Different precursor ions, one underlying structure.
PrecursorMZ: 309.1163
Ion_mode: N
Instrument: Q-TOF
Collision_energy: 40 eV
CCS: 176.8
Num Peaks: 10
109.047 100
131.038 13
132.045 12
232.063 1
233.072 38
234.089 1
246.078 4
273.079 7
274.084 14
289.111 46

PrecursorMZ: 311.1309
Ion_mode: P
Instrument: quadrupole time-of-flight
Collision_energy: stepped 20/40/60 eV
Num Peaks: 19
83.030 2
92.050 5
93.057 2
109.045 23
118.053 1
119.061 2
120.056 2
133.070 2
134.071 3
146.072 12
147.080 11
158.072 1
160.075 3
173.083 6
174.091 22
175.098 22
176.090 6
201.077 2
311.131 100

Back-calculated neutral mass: 310.1236 from 309.1163 as [M-H]-; 310.1236 from 311.1309 as [M+H]+.
1. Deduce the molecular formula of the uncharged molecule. C17H15FN4O
2. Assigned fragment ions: from the [M+H]+ precursor, 175.098 C9H11N4+, 109.045 C7H6F+, 92.050 C6H6N+
3. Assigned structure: Cn1cnnc1-c1cccc(NC(=O)Cc2ccccc2F)c1
